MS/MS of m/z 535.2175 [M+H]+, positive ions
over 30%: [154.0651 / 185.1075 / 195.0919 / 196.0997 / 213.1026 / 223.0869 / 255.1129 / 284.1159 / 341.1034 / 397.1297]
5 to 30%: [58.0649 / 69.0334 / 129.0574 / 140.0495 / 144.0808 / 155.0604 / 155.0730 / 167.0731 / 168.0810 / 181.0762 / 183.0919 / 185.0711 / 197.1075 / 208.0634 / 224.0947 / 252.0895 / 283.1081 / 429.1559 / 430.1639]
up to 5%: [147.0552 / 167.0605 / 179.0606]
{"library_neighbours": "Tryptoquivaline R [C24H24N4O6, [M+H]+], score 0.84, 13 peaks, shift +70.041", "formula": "C28H30N4O7", "smiles": "c1cccc2ncn(C(CC3(OC(=O)C(C)C)c4ccccc4N4C(=O)C(C)(C)N(O)C43)C(=O)OC)c(=O)c12", "instrument": "Orbitrap ID-X, MSn scans merged into one pseudo-MS2", "collision_energy": "stepped or merged NCE 15/20/40/60"}
